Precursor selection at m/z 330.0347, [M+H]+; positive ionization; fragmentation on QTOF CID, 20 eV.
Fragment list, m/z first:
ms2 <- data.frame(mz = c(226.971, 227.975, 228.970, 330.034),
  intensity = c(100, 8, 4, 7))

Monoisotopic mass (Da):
329.0263
What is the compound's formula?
C13H16BrNO4
Molecular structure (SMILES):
CN(CCC(=O)O)Cc1cc2c(cc1Br)OCCO2
Identity:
3-{[(7-bromo-2,3-dihydro-1,4-benzodioxin-6-yl)methyl](methyl)amino}propanoic acid
